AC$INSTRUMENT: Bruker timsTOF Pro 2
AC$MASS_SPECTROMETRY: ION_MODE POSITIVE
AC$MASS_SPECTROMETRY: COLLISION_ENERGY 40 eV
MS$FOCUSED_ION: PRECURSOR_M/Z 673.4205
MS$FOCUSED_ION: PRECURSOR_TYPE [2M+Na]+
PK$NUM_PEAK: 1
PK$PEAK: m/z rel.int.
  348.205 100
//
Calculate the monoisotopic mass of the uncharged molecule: 325.2154
Molecular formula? C20H27N3O
Product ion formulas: 348.205 C20H27N3NaO+
